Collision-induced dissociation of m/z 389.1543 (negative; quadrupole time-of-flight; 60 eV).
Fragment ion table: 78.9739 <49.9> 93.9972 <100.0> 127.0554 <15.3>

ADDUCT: [M-H]-
FORMULA: C20H26N2O4S
SMILES: COc1cc2ccccc2cc1C(=O)NCC1(NS(C)(=O)=O)CCCCC1
